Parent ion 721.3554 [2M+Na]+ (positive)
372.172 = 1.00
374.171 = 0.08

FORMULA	C18H27N3O2S
PRECURSOR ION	C36H54N6NaO4S2+
RDBE	7
INSTRUMENT	Bruker timsTOF Pro 2
COLLISION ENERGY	40 eV
CCS	269.1
